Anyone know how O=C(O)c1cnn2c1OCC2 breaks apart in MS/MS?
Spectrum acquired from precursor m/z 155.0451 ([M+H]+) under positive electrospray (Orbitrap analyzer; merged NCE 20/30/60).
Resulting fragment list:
{"mz": [155.045,137.034,112.039,111.055,111.019,93.992,85.039,83.060,70.028,69.044,68.997,68.013,56.049,44.049,43.029,43.018,42.034],
 "intensity": [100,11,3,12,5,3,2,15,4,5,2,6,3,3,3,3,21]}
